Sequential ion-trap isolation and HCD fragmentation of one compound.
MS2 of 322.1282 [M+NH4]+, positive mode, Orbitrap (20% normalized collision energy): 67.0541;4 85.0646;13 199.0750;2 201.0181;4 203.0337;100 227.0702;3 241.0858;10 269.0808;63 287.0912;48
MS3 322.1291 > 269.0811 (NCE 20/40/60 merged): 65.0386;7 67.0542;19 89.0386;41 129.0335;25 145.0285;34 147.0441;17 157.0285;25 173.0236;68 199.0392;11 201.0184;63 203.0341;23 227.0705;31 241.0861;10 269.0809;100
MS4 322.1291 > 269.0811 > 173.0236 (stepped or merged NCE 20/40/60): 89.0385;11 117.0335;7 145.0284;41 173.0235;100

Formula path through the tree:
C16H20NO6+ -(H7NO2)-> C16H13O4+ -(C6H8O)-> C10H5O3+
Q: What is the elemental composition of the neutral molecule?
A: C16H16O6
Q: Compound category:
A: Furanocoumarins
Q: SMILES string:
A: CC(C)(O)C(O)COc1c2occc2cc2ccc(=O)oc12
Q: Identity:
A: Heraclenol
